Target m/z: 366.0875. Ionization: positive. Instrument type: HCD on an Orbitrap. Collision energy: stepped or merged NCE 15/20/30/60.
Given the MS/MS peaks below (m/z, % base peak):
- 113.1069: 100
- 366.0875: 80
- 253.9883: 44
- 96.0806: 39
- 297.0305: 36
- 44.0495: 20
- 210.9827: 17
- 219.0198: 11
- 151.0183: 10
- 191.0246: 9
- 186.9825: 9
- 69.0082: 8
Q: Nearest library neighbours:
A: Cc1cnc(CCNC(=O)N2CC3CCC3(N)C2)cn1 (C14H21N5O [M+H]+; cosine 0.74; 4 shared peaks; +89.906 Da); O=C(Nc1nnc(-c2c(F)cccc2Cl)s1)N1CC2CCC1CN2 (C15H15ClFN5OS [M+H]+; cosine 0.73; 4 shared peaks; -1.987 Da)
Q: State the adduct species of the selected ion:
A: [M+H]+
Q: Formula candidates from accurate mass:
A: C16H16ClF4NO2 (-0.9 ppm), C15H17ClN5O2P (-1.7 ppm), C16H17Cl2N5O (-2.2 ppm); 64 CHNOPSFCl formulas within 5 ppm
Q: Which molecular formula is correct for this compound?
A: C16H17Cl2N5O
Q: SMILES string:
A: O=C(NCCN1CC=CC1)Nc1ccn(-c2ccc(Cl)cc2Cl)n1
